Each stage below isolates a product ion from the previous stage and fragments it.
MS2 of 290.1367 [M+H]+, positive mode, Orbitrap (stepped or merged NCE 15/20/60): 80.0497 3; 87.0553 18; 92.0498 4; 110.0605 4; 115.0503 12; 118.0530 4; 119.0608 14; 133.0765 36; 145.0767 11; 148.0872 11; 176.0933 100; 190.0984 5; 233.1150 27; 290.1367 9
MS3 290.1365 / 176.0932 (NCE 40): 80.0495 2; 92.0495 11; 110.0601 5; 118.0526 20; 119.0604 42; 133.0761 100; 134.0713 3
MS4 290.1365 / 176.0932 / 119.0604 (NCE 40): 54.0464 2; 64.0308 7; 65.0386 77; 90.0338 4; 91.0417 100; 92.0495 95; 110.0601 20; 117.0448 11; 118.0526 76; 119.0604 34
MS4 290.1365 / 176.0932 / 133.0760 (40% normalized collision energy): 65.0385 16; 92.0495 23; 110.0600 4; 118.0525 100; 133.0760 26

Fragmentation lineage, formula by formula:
C12H16N7O2+, minus C4H6N2O2 gives C8H10N5+, minus CH3N3 gives C7H7N2+
C12H16N7O2+, minus C4H6N2O2 gives C8H10N5+, minus HN3 gives C8H9N2+
formula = C12H15N7O2
smiles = Cn1nnnc1-c1cccc(NC(=O)CNC(=O)CN)c1
